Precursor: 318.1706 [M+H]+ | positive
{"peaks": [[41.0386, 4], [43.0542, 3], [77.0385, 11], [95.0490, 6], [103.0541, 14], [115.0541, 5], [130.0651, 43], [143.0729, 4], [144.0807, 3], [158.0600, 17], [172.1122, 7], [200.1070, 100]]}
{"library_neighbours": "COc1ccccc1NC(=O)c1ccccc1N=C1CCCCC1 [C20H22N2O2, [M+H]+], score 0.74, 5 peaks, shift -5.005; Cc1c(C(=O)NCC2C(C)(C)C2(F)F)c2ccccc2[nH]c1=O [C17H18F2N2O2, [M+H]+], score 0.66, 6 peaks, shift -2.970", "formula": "C18H23NO4", "class": "Indoles and derivatives", "smiles": "CCCN1C(=O)C(O)(C2COC(C)(C)CC2=O)c2ccccc21", "instrument": "Orbitrap ID-X, MSn scans merged into one pseudo-MS2", "collision_energy": "NCE 15/20/40/60 merged"}
